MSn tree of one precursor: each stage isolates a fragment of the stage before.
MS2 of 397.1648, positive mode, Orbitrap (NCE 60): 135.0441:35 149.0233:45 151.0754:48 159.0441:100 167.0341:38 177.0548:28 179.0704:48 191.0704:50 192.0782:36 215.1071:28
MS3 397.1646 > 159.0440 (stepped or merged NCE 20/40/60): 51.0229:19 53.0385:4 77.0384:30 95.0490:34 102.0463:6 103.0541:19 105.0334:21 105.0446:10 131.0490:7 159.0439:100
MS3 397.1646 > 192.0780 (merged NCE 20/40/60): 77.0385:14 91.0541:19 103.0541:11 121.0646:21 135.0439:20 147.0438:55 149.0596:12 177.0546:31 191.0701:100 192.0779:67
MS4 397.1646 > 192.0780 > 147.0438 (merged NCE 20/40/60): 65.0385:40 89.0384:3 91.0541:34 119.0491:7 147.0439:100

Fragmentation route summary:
C23H25O6+ -(C13H18O4)-> C10H7O2+
C23H25O6+ -(C12H13O3)-> C11H12O3+ -(C2H5O)-> C9H7O2+
- Adduct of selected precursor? [M+H]+
- What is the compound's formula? C23H24O6
- Which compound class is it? Phenylpropanoids and polyketides / Isoflavonoids
- Inferred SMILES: COc1cc2c(cc1OC)C1C(=O)c3ccc4c(c3OC1CO2)CC(C(C)C)O4
- Proper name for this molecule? Dihydrorotenone
- Known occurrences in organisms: Tephrosia candida
